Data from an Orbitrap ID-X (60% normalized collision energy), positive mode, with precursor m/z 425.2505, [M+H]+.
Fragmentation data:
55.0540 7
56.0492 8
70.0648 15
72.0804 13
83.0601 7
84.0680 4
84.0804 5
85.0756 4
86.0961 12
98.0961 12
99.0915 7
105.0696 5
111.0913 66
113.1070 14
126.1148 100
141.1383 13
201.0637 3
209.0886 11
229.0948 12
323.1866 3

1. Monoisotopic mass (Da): 424.2450
2. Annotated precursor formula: C22H32F3N4O+
3. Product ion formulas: 141.1383 C8H17N2+; 126.1148 C7H14N2+; 113.1070 C6H13N2+; 111.0913 C6H11N2+; 70.0648 C4H8N+
4. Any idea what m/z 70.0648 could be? C4H8N+
5. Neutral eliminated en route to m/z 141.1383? C14H15F3N2O
6. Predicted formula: C22H31F3N4O
7. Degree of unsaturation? 8
8. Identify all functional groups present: tertiary amine; aniline nitrogen; pyridine; piperidine; piperazine; trifluoromethyl; alkyne
9. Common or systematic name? 1-(propan-2-yl)-4-[4-({1-[6-(trifluoromethyl)pyridin-3-yl]piperidin-4-yl}oxy)but-2-yn-1-yl]piperazine
10. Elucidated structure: CC(C)N1CCN(CC#CCOC2CCN(c3ccc(C(F)(F)F)nc3)CC2)CC1
